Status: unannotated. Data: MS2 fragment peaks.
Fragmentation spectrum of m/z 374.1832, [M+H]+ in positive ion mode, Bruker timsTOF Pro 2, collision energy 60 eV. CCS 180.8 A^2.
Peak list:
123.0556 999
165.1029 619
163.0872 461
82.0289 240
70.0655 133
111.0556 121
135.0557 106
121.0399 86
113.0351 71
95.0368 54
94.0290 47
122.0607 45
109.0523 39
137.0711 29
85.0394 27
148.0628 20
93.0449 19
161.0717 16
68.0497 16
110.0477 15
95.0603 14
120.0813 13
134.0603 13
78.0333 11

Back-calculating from [M+H]+, 374.1832 - 1.0073 yields a neutral mass of 373.1759 Da.
Of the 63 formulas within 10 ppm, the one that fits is C18H23N5O4 (+2.5 ppm, RDBE 10).
Peak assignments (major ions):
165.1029 C9H13N2O+, loss of C9H11N3O3
163.0872 C9H11N2O+, loss of C9H13N3O3
123.0556 C6H7N2O+, loss of C12H17N3O3
82.0289 C4H4NO+, loss of C14H20N4O3
70.0655 C4H8N+, loss of C14H16N4O4; pyrrolinium (proline/pyrrolidine immonium)
Explained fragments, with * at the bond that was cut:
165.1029 *Oc1cccnc1N1CCCC1
163.0872 *Oc1cccnc1N1CCCC1
82.0289 *OC1CCN(*)C1
70.0655 *N1CCCC1
It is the C18H23N5O4 compound drawn as C1C(Oc2cccnc2N2CCCC2)CCN1C(=O)CN1CC(=O)NC1=O.
